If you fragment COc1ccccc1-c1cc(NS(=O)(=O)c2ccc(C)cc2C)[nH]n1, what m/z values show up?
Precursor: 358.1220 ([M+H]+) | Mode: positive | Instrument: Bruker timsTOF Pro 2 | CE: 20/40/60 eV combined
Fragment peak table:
358.1229/100.0; 188.0822/19.6; 189.0896/16.4; 105.0704/16.1; 156.0450/13.3; 292.1450/9.9; 146.0609/9.8; 173.0712/9.0
CCS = 188.1
